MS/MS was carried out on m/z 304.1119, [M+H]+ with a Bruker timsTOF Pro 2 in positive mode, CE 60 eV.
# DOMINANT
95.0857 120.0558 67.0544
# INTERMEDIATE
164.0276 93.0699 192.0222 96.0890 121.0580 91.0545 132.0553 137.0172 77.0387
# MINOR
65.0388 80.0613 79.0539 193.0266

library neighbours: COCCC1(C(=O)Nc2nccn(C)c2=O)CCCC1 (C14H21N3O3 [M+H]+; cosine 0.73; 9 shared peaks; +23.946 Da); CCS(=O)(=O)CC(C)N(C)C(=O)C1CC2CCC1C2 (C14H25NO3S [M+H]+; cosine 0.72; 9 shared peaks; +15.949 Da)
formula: C15H17N3O2S
fragments: 164.0276 C7H6N3S+, 95.0857 C7H11+, 67.0544 C5H7+
smiles: n1cc(-c2nc(C(=O)OC3CC4CCC3C4)cs2)cn1C
